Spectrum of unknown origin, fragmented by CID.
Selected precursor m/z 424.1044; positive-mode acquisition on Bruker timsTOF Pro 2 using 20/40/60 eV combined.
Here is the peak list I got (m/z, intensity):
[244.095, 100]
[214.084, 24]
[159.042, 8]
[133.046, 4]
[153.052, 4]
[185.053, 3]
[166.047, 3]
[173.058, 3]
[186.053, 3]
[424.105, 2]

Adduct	[M+H]+
Formula	C20H17ClF3N3O2
Rdbe	12
Smiles	FC(F)(F)c1ccc(C2CN(Cc3nc(-c4cccc(Cl)c4)no3)CCO2)cc1
